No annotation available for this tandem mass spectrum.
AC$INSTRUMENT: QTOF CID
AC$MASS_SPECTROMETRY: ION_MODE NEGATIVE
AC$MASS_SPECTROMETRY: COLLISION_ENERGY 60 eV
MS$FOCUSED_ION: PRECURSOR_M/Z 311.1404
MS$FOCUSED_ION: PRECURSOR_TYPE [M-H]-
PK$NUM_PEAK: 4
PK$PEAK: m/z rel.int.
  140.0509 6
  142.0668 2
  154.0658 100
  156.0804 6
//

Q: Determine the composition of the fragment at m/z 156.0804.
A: C11H10N-
Q: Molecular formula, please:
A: C18H20N2O3
Q: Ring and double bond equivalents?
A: 10
Q: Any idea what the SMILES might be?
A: Cn1c(C(=O)N2CCC(C)(C(=O)O)C2)ccc1-c1ccccc1
